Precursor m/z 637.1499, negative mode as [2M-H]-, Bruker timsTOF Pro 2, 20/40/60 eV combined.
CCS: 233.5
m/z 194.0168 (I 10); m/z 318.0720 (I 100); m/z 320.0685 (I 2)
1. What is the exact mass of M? 319.0791
2. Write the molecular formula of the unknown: C15H14FN3O2S
3. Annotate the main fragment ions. 318.0720 C15H13FN3O2S-
4. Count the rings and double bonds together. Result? 10
